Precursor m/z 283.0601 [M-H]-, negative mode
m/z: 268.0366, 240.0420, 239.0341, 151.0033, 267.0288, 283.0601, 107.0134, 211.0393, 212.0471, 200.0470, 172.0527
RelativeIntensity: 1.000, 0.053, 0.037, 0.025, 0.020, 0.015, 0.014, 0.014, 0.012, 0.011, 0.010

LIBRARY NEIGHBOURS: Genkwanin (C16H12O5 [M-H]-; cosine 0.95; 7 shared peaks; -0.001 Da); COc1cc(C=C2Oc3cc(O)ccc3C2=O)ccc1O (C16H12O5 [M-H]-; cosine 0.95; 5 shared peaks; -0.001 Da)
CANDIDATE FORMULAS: C9H9FN6O4 (+1.6 ppm), C8H13F5O5 (-3.3 ppm), C16H12O5 (-3.9 ppm); 25 CHNOPSFCl formulas within 5 ppm
FORMULA: C16H12O5
PRECURSOR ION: C16H11O5-
NEUTRAL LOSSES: CH3 (a methyl radical) to 268.0366
DIAGNOSTIC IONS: 151.0033 = flavonoid A-ring RDA ion (1,3A-)
NP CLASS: Shikimates and Phenylpropanoids / Flavonoids / Flavones
GROUPS: phenol, methoxy, benzene ring
SMILES: COc1ccc(-c2cc(=O)c3c(O)cc(O)cc3o2)cc1
NAME: acacetin
REPORTED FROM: Ginkgo biloba, Carthamus tinctorius, Volkameria inermis, Salvia yosgadensis and others
INSTRUMENT: Orbitrap ID-X
COLLISION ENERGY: NCE 45%
